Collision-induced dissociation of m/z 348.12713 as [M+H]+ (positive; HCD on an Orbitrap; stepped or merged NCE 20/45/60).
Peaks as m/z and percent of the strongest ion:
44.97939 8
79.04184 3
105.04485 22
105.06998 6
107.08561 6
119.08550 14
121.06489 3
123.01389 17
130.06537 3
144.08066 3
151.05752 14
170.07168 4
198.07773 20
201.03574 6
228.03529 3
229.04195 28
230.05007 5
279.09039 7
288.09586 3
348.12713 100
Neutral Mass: 347.1205
Formula: C19H17N5S
Groups: thioether; benzene ring; pyridine
Smiles: Cc1ccc(C)c(CSc2ccc3nnc(-c4cccnc4)n3n2)c1
